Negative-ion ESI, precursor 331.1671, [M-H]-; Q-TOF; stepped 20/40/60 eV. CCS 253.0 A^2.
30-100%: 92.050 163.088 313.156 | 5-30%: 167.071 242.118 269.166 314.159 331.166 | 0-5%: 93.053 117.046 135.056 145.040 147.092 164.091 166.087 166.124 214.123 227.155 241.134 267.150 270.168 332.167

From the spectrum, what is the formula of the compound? C18H24N2O4
Deduced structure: CCNC(=O)c1ccccc1NC(=O)CC1(C(=O)O)CCCCC1
